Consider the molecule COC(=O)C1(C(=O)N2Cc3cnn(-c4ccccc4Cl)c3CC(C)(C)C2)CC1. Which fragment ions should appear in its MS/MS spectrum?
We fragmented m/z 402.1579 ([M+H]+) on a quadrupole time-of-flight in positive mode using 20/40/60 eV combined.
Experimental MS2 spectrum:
402.1598 999 C21H25ClN3O3+
205.0537 344 C11H10ClN2+
170.0849 341
127.0400 88 C6H7O3+
143.0740 75
95.0137 60 C5H3O2+
274.1117 44 C15H17ClN3+
169.0775 30
259.1010 27 C15H16ClN2+
370.1335 26 C20H21ClN3O2+
Collision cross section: 191.6
